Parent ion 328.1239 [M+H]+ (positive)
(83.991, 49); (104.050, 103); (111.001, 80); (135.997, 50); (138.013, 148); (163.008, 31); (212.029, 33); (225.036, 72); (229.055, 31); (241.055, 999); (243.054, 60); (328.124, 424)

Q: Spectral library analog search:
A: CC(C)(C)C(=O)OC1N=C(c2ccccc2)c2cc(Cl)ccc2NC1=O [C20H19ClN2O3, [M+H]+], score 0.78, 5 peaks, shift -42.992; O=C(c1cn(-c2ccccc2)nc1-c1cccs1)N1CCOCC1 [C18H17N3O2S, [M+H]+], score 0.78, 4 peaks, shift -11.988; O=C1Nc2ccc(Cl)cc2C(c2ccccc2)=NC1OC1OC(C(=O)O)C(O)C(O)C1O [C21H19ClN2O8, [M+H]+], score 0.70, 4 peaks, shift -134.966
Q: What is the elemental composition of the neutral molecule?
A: C16H17N5OS
Q: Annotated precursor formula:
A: C16H18N5OS+
Q: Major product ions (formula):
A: 241.055 C12H9N4S+, 138.013 C5H4N3S+, 135.997 C5H2N3S+
Q: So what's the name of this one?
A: N-methoxy-N-methyl-1-{3-phenyl-[1,2]thiazolo[4,5-d]pyrimidin-7-yl}azetidin-3-amine
Q: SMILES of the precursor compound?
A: CON(C)C1CN(c2ncnc3c(-c4ccccc4)nsc23)C1
Q: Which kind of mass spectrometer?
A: Bruker timsTOF Pro 2
Q: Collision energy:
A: 20/40/60 eV combined
Q: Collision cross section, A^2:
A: 176.4
